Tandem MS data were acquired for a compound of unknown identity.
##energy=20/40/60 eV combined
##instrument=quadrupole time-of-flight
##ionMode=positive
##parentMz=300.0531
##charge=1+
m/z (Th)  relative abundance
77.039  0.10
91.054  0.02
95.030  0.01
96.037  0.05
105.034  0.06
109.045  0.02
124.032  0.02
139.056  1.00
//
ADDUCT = [M+H]+
NEUTRAL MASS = 299.0450
FRAGMENTS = 139.056 C8H8FO+; 105.034 C7H5O+; 77.039 C6H5+
DIAGNOSTIC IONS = 109.045 = fluorobenzyl, 77.039 = phenyl
FORMULA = C13H14FNO2S2
SMILES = Cc1nc(CS(=O)Cc2ccc(OC)c(F)c2)cs1
NAME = 4-{[(3-fluoro-4-methoxyphenyl)methanesulfinyl]methyl}-2-methyl-1,3-thiazole
